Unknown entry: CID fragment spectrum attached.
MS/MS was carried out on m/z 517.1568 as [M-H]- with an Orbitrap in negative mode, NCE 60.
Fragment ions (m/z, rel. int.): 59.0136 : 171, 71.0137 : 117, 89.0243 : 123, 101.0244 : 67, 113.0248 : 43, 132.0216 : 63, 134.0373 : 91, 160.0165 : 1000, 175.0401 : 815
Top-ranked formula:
C22H30O14
What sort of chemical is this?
Cinnamic acids and derivatives / Hydroxycinnamic acids and derivatives
Please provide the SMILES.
O(C1OC(CO)C(O)C(O)C1O)C1(CO)OC(CO)C(O)C1OC(=O)C=Cc1ccc(O)c(OC)c1
Which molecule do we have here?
Sibiricose A5
What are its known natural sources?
Polygala tenuifolia, Polygala sibirica and others
